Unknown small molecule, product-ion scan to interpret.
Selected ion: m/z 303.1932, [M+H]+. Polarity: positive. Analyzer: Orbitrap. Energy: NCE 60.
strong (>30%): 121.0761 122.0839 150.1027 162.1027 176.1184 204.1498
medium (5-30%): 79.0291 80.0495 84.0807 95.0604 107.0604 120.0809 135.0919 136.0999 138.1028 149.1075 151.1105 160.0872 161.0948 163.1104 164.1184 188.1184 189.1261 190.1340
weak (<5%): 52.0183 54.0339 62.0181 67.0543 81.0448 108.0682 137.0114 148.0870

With [M+H]+ as the ion type, we get M = 303.1932 - 1.0073 = 302.1859.
Only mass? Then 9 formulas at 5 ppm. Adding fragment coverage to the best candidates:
C15H22N6O +1.4 ppm, 98%
C12H23FN6O2 -2.4 ppm, 56%
C13H27N4O2P -4.1 ppm, 51%
Most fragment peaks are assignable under C15H22N6O, so it is kept (+1.4 ppm, RDBE 8).
So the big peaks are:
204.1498 C12H18N3+, loss of C3H5N3O
176.1184 C10H14N3+, loss of C5H9N3O
162.1027 C9H12N3+, loss of C6H11N3O
150.1027 C8H12N3+, loss of C7H11N3O
122.0839 C7H10N2+, loss of C8H13N4O
121.0761 C7H9N2+, loss of C8H14N4O
79.0291 C4H3N2+, loss of C11H20N4O
Likely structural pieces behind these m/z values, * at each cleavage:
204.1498 *C1CCCN(c2ccnc(C(C)C)n2)C1
122.0839 *c1ccnc(C(C)C)n1
121.0761 *c1ccnc(C(C)C)n1
79.0291 *c1ccnc(*)n1
Output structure CC(C)c1nccc(N2CCCC(n3cc(CO)nn3)C2)n1, formula C15H22N6O.
Stereochemistry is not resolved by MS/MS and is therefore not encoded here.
